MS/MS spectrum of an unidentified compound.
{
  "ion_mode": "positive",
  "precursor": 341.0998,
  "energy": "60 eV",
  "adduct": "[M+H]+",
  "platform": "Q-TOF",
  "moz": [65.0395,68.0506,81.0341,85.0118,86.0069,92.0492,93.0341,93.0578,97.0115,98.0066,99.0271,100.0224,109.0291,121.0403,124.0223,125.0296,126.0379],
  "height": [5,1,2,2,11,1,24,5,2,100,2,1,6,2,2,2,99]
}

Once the [M+H]+ adduct is accounted for, M = 341.0998 - 1.0073 = 340.0925 Da.
Q: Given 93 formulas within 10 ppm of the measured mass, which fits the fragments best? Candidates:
C15H18ClFN4S +0.1 ppm, 100%
C12H21FN2O4S2 -0.5 ppm, 100%
C15H20N2O3S2 +2.9 ppm, 100%
Fragment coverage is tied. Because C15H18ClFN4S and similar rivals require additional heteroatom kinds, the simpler C15H20N2O3S2 is chosen (+2.9 ppm; RDBE 7).
Going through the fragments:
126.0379 C6H8NS+, loss of C9H13NO3S
98.0066 C4H4NS+, loss of C11H17NO3S
93.0341 C6H5O+, loss of C9H16N2O2S2
86.0069 C3H4NS+, loss of C12H17NO3S
65.0395 C5H5+, loss of C10H16N2O3S2
Substructures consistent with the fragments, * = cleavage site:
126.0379 *C(CC)c1nccs1
98.0066 *C(*)c1nccs1
93.0341 *Oc1ccc(*)cc1
86.0069 *c1nccs1
ID: CCC(NS(=O)(=O)c1ccc(OC(C)C)cc1)c1nccs1  FORMULA: C15H20N2O3S2
